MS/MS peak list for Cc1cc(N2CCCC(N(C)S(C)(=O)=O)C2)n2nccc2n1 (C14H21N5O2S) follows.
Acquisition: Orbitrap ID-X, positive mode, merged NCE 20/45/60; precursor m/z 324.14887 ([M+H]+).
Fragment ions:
96.08043|0.03, 97.08833|0.03, 122.02675|0.04, 133.06313|0.09
134.07096|0.03, 135.07880|0.04, 147.07878|0.11, 149.08188|0.03
161.08197|0.06, 162.08976|0.14, 173.08193|0.02, 174.08987|0.13
186.10237|0.02, 202.12119|0.15, 215.12910|0.03, 324.14875|1.00
